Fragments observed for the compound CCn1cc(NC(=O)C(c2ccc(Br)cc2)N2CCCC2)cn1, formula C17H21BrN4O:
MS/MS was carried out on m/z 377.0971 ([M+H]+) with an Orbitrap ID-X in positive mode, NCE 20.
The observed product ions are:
**strong (> 30 %)** 377.0971, 306.0241, 238.0229, 72.0807
**medium (5–30 %)** 278.0292, 227.1058
**weak (≤ 5 %)** 150.0663, 70.0650
